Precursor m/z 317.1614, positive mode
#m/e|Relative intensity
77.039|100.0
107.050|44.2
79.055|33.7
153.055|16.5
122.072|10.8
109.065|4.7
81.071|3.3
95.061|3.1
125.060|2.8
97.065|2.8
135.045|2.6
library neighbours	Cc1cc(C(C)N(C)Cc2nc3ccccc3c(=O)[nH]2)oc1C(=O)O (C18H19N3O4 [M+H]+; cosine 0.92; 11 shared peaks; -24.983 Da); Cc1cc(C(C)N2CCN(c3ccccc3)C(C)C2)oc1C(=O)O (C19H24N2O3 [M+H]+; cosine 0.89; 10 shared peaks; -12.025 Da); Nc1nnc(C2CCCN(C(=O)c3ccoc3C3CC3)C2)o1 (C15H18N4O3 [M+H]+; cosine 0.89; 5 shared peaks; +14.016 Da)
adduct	[M+H]+
formula	C16H20N4O3
precursor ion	C16H21N4O3+
smiles	Cc1cc(C(C)N2CCN(c3cnccn3)CC2)oc1C(=O)O
name	3-methyl-5-{1-[4-(pyrazin-2-yl)piperazin-1-yl]ethyl}furan-2-carboxylic acid
instrument	Bruker timsTOF Pro 2
collision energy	60 eV
ccs	173.1
